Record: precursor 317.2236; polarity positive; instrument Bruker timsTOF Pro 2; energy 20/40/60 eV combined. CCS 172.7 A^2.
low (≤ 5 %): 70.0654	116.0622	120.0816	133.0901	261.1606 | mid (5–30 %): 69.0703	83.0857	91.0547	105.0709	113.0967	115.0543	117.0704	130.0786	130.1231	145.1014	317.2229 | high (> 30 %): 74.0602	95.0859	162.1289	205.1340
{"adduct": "[M+H]+", "formula": "C19H28N2O2", "fragments": "205.1340 C12H17N2O+, 162.1289 C11H16N+, 74.0602 C3H8NO+", "groups": "urea; benzene ring", "smiles": "Cc1ccccc1C1(CNC(=O)NC2CCOC(C)(C)C2)CC1"}
